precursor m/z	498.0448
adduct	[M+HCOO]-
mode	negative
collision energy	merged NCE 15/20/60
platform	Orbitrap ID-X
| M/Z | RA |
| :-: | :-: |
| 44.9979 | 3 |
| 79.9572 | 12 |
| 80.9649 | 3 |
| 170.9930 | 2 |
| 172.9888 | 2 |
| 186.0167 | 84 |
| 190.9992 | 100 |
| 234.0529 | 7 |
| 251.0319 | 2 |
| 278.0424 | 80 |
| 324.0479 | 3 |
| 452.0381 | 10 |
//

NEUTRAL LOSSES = CH2O2 (formic acid from the adduct) to 452.0381
FORMULA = C18H13F6NO4S
NAME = BAY 59-3074
SMILES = O=S(=O)(CCCC(F)(F)F)Oc1cccc(Oc2cccc(C(F)(F)F)c2C#N)c1
